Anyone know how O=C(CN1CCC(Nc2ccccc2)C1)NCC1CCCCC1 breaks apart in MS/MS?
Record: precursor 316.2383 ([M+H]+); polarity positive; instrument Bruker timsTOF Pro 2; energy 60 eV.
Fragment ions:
S >30%: 77.0390	82.0655	104.0501	118.0657	132.0814. M 5-30%: 106.0658	117.0575	146.0971.
